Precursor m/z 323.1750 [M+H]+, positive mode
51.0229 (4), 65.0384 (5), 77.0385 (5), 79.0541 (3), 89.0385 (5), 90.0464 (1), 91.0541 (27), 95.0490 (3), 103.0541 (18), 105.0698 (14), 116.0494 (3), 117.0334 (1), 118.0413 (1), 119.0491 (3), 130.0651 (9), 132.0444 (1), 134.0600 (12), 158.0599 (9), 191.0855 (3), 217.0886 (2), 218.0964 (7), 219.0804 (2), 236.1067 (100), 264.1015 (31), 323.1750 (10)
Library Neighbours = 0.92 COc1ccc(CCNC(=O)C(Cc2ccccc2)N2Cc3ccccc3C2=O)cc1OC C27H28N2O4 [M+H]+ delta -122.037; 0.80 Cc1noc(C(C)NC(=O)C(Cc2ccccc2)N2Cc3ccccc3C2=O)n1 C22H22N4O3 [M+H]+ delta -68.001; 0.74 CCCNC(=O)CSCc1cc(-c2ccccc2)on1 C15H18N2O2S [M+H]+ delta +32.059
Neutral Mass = 322.1681
Formula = C20H22N2O2
Fragments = 264.1015 C17H14NO2+, 236.1067 C16H14NO+, 105.0698 C8H9+, 103.0541 C8H7+, 91.0541 C7H7+
Diagnostic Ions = 91.0541 = benzyl/tropylium; 77.0385 = phenyl
Class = Organic acids and derivatives > Carboxylic acids and derivatives > Amino acids, peptides, and analogues
Smiles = CC(C)NC(=O)C(Cc1ccccc1)N1Cc2ccccc2C1=O
Instrument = Orbitrap ID-X, MSn scans merged into one pseudo-MS2
Collision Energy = NCE 15/20/40/60 merged
